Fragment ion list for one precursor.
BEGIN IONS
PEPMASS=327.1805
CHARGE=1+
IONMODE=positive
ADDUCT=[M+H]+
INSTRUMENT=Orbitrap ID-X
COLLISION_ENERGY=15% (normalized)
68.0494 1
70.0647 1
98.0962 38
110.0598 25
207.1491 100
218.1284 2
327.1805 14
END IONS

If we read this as [M+H]+, the neutral should be 327.1805 - 1.0073 = 326.1732 Da.
5 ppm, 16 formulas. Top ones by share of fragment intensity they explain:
C13H23ClN8 -0.6 ppm, 85%
C11H19FN10O +1.5 ppm, 100%
C18H22N4O2 -3.2 ppm, 100%
C9H24FN8O2P -3.6 ppm, 100%
C11H27N4O5P +4.0 ppm, 85%
Candidate C18H22N4O2 preferred (-3.2 ppm, RDBE 10); candidates such as C11H19FN10O achieve the same coverage only with more heteroatom kinds.
Product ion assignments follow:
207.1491 C12H19N2O+, loss of C6H4N2O
110.0598 C6H8NO+, loss of C12H15N3O
98.0962 C6H12N+, loss of C12H11N3O2
Rough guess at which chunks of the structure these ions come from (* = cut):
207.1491 *CC1CCN(Cc2c(C)noc2C)CC1
110.0598 *Cc1c(C)noc1C
Match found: C18H22N4O2 / Cc1noc(C)c1CN1CCC(COc2cc(C#N)ccn2)CC1
